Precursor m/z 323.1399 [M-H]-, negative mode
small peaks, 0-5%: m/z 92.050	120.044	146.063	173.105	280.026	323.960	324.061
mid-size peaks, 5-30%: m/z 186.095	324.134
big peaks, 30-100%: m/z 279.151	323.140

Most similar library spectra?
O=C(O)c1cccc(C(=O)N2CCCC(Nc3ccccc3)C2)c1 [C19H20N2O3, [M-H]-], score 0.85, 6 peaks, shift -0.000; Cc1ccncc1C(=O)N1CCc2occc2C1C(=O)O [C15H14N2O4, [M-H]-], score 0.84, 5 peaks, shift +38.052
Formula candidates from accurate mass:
C19H20N2O3 (-0.7 ppm), C11H24N4O5S (+1.3 ppm), C12H26ClN4O2P (-3.1 ppm), C10H25N6O2PS (-7.9 ppm), C15H24N4S2 (+9.1 ppm); 43 CHNOPSFCl formulas within 10 ppm
Best-fit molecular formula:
C19H20N2O3
SMILES:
O=C(O)c1ccc(C(=O)N2CCCC(Nc3ccccc3)C2)cc1
Instrument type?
Bruker timsTOF Pro 2
Which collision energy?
20/40/60 eV combined
CCS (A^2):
207.8
